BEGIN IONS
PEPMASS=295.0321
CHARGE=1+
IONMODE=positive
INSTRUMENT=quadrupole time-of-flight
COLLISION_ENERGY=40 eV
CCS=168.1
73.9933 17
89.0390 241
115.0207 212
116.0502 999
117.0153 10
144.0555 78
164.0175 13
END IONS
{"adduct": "[M+H]+", "formula": "C11H10N4O2S2", "precursor_ion": "C11H11N4O2S2+", "smiles": "Cc1nnc(NS(=O)(=O)c2ccc(CC#N)cc2)s1", "name": "4-(cyanomethyl)-N-(5-methyl-1,3,4-thiadiazol-2-yl)benzene-1-sulfonamide"}
